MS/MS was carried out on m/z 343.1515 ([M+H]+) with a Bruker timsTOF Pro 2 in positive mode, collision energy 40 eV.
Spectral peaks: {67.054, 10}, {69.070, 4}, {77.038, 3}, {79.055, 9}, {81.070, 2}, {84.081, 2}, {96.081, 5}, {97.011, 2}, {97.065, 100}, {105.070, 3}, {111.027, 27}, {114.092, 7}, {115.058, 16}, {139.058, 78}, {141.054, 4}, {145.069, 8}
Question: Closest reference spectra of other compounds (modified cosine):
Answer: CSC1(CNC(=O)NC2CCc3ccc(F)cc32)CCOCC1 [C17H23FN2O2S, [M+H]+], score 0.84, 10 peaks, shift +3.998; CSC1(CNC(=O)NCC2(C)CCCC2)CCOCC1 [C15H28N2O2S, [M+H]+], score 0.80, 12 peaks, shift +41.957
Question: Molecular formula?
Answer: C16H26N2O2S2
Question: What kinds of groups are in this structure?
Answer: urea; thioether; thiophene
Question: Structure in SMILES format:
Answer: CSC1(CNC(=O)NC(C)Cc2ccc(C)s2)CCOCC1
